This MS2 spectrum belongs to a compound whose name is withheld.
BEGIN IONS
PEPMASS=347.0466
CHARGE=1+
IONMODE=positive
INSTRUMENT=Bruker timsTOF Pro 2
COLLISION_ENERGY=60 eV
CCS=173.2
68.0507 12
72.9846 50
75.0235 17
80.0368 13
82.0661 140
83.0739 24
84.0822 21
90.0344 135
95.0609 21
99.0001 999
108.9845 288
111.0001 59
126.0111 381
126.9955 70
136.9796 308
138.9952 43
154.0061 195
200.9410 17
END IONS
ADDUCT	[M+H]+
NEUTRAL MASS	346.0390
FORMULA	C13H15ClN2O5S
RDBE	7
GROUPS	carboxylic acid, amide, sulfonamide, benzene ring, piperidine, aryl chloride
NAME	1-(3-carbamoyl-5-chlorobenzenesulfonyl)piperidine-4-carboxylic acid
SMILES	O=S(=O)(c1cc(Cl)cc(C(N)=O)c1)N1CCC(C(=O)O)CC1
